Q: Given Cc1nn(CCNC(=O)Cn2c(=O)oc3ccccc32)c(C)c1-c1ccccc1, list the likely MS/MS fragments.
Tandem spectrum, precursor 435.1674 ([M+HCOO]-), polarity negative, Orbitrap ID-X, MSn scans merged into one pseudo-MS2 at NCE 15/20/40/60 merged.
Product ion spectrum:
```
44.998 / 11
65.040 / 4
90.035 / 2
92.050 / 9
93.035 / 25
118.030 / 14
120.045 / 100
134.025 / 5
148.040 / 82
171.093 / 18
389.162 / 50
```
